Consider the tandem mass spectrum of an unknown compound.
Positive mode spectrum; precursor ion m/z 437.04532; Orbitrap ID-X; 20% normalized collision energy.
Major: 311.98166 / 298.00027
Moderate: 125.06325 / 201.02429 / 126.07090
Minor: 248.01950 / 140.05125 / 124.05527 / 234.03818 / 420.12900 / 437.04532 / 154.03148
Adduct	[M+H]+
Formula	C19H17FN2O3S3
Smiles	CSc1cccc(NC(=O)c2sccc2S(=O)(=O)N(C)c2ccc(F)cc2)c1
